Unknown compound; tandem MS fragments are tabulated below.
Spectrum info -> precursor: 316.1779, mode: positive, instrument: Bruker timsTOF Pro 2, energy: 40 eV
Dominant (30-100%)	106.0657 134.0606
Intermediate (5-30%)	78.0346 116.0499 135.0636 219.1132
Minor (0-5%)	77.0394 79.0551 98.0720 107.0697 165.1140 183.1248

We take [M+H]+, so the intact neutral weighs 316.1779 - 1.0073 = 315.1706 Da.
10 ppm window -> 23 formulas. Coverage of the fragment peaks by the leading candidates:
C13H22FN5O3 -0.1 ppm, 93%
C14H26N3O3P -1.8 ppm, 93%
C16H21N5O2 +3.5 ppm, 96%
C11H22ClN9 +6.2 ppm, 91%
The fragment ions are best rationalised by C16H21N5O2 (delta +3.5 ppm, RDBE 9).
Given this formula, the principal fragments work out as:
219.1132 C12H15N2O2+, loss of C4H7N3
134.0606 C8H8NO+, loss of C8H14N4O
116.0499 C8H6N+, loss of C8H16N4O2
106.0657 C7H8N+, loss of C9H14N4O2
78.0346 C5H4N+, loss of C11H18N4O2
Formula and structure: C16H21N5O2; CCc1cnccc1C(=O)N1CCOC(c2nncn2CC)C1
